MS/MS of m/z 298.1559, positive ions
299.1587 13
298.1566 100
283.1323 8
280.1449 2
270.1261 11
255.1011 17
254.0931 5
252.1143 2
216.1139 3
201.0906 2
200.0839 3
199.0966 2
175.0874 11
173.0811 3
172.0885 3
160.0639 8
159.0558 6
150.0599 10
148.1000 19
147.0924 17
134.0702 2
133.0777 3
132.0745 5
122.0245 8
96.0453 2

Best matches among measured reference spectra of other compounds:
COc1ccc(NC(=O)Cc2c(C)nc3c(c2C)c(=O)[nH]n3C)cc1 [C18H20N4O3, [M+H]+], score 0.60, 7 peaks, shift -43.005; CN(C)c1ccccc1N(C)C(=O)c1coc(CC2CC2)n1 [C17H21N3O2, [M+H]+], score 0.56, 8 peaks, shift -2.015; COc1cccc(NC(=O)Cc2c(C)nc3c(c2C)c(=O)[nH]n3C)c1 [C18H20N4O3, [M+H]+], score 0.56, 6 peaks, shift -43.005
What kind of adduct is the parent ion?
[M+H]+
So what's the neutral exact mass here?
297.1477
Give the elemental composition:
C17H19N3O2
Formula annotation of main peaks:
255.1011 C14H13N3O2+; 148.1000 C9H12N2+; 147.0924 C9H11N2+
Identify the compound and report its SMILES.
CN1CCc2ccc(NC(=O)c3coc(C4CCC4)n3)cc21
Instrument:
Bruker timsTOF Pro 2
Energy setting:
stepped 20/40/60 eV
Collision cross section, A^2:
182.4
